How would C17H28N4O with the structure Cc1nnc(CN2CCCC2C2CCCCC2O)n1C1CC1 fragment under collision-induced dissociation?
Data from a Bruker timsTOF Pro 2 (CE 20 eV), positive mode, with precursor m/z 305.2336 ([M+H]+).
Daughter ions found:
84.081/0.35, 124.087/0.04, 182.154/1.00, 305.234/0.35
CCS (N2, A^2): 176.0
